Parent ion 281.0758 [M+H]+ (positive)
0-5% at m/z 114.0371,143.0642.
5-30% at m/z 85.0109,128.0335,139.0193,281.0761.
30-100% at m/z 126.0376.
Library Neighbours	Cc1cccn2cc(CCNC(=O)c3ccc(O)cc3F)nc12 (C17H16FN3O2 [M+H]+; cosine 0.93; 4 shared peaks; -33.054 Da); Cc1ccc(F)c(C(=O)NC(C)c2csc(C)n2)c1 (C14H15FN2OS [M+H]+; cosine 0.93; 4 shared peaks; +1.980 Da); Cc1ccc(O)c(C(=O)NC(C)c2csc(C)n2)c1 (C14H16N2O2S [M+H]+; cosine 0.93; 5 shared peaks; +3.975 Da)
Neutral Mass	280.0682
Candidate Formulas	C13H13FN2O2S (+1.2 ppm), C12H18ClFO2S (-5.3 ppm), C5H12ClF3N6O2 (+8.2 ppm); 43 CHNOPSFCl formulas within 10 ppm
Formula	C13H13FN2O2S
Fragments	139.0193 C7H4FO2+; 126.0376 C6H8NS+
Rdbe	8
Smiles	C(NC(=O)c1ccc(O)cc1F)c1nc(C)sc1C
Instrument	Bruker timsTOF Pro 2
Collision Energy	20 eV
Ccs	162.3
